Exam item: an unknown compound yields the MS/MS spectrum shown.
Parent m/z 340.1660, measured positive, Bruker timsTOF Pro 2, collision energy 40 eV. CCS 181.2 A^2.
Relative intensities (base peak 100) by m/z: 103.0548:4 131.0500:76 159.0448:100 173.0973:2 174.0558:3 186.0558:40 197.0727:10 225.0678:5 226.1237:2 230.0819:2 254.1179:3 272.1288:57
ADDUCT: [M+H]+
FORMULA: C19H21N3O3
SMILES: CC1CC(O)CCN1C(=O)c1oc2ccccc2c1Cn1cccn1
